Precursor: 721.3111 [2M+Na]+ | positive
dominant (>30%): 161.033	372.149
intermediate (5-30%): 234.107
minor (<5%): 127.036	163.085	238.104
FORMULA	C18H21F2N3O2
SMILES	C1CCC(N(Cc2cc(F)ccc2F)C(=O)NCc2cc(C)on2)C1
NAME	1-cyclopentyl-1-[(2,5-difluorophenyl)methyl]-3-[(5-methyl-1,2-oxazol-3-yl)methyl]urea
INSTRUMENT	Bruker timsTOF Pro 2
COLLISION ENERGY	60 eV
CCS	262.4
